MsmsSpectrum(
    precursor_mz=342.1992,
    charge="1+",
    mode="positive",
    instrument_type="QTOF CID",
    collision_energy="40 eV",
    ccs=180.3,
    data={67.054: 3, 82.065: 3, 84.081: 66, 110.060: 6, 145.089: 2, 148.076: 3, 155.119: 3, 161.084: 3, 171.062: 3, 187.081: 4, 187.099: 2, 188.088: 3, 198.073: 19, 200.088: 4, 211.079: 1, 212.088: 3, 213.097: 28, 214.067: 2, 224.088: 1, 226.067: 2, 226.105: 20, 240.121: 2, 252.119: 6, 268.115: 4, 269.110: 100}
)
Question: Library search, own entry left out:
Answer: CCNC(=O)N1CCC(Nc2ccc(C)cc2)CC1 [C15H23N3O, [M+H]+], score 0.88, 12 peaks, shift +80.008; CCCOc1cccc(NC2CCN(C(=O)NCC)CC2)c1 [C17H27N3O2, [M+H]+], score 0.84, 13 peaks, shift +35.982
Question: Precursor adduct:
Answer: [M+H]+
Question: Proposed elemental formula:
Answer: C17H25F2N3O2
Question: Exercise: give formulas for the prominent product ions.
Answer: 269.110 C13H15F2N2O2+, 226.105 C12H14F2NO+, 213.097 C11H13F2NO+, 198.073 C10H10F2NO+, 84.081 C5H10N+
Question: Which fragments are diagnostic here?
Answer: 84.081 = tetrahydropyridinium (piperidine type)
Question: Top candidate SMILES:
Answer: CCNC(=O)N1CCC(Nc2ccc(C)c(OCC(F)F)c2)CC1
